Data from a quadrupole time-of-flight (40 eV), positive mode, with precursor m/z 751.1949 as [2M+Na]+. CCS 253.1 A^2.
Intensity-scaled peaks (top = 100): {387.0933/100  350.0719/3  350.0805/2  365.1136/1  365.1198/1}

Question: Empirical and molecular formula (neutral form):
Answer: C18H15F3N2O3
